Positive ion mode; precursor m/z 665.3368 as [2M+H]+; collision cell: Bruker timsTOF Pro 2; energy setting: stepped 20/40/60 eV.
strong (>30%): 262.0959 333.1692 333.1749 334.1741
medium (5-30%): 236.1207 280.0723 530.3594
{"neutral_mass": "332.1637", "formula": "C20H20N4O", "smiles": "CN(C)C1CN(C(=O)c2cc(-c3ccncc3)nc3ccccc23)C1", "name": "N,N-dimethyl-1-[2-(pyridin-4-yl)quinoline-4-carbonyl]azetidin-3-amine"}
